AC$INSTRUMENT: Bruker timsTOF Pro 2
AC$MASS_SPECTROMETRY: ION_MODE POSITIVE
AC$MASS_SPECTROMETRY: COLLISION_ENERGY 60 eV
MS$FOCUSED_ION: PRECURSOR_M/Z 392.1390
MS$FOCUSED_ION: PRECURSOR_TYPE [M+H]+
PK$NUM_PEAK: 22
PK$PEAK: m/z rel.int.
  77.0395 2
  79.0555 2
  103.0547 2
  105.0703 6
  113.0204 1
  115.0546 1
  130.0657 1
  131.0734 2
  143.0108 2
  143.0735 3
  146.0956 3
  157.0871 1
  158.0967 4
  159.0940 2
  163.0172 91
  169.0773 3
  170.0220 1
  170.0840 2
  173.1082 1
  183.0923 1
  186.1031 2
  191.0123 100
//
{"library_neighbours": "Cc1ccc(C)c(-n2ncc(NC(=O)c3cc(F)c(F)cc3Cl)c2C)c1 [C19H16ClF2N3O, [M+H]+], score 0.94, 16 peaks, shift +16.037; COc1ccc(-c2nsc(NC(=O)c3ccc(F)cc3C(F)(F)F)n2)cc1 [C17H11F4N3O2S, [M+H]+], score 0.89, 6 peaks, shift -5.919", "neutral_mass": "391.1308", "formula": "C20H17F4N3O", "groups": "amide; benzene ring; pyrazole; trifluoromethyl; aryl fluoride", "smiles": "FC(F)(F)c1cc(F)ccc1C(=O)Nc1cnn(-c2cc(C)ccc2C)c1C"}
